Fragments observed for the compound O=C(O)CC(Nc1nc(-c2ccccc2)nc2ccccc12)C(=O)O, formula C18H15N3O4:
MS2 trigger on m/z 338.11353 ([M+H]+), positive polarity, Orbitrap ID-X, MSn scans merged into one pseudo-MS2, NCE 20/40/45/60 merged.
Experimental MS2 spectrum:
m/z (Th),Rel. Int.
75.02281,6
95.04905,6
102.03374,11
120.04430,5
129.04462,8
130.03989,14
143.06031,8
205.07595,69
206.08380,5
207.09161,18
221.10728,34
222.10249,13
223.08649,6
234.10236,92
248.11794,100
338.11330,82
